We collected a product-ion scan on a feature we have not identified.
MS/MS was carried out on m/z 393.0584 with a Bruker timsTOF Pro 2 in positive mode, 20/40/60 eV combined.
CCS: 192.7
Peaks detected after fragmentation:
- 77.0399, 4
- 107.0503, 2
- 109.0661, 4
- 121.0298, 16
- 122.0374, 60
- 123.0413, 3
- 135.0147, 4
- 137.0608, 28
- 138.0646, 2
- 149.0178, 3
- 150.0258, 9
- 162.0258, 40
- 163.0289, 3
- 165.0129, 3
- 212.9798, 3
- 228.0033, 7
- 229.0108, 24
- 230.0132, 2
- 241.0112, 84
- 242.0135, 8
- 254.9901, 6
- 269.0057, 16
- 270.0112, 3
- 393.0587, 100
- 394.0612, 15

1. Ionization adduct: [M+H]+
2. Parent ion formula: C17H17N2O5S2+
3. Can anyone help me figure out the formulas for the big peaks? 162.0258 C8H6N2S+; 137.0608 C8H9O2+; 122.0374 C7H6O2+
4. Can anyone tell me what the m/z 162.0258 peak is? C8H6N2S+
5. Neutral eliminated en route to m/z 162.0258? C9H11O5S
6. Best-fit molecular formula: C17H16N2O5S2
7. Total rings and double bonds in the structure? 11
8. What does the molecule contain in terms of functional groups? amide, sulfone, methoxy, benzene ring, thiazole
9. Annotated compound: N-(6-methanesulfonyl-1,3-benzothiazol-2-yl)-2-(2-methoxyphenoxy)acetamide
10. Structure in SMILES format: COc1ccccc1OCC(=O)Nc1nc2ccc(S(C)(=O)=O)cc2s1
